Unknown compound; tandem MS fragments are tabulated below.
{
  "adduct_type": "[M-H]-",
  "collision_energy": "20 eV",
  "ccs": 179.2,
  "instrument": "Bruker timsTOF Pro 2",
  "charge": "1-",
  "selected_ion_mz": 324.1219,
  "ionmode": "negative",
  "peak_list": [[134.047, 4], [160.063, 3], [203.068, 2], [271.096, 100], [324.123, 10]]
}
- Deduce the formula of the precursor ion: C15H14N7O2-
- What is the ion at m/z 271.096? C12H11N6O2-
- Neutral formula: C15H15N7O2
- Index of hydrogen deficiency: 12
- SMILES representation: o1cccc1C(=O)NCCNc1ncnc2c1cnn2CCC#N
